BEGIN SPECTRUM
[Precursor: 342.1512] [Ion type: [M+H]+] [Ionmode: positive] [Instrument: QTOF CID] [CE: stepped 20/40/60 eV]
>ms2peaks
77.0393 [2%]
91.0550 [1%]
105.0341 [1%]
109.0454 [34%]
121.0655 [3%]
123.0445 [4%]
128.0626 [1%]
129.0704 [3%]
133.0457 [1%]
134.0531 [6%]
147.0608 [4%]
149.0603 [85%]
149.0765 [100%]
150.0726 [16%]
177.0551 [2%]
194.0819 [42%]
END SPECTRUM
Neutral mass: 341.1427
Formulas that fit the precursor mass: C15H24ClN5S (-0.5 ppm), C20H20FNO3 (+3.5 ppm), C18H20ClN5 (+9.4 ppm); 49 CHNOPSFCl formulas within 10 ppm
Formula: C20H20FNO3
Key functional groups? amide; benzene ring; aryl fluoride
Name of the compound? 2-(2,3-dihydro-1,4-benzodioxin-6-yl)-N-(6-fluoro-1,2,3,4-tetrahydronaphthalen-1-yl)acetamide
Identify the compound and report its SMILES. O=C(Cc1ccc2c(c1)OCCO2)NC1CCCc2cc(F)ccc21
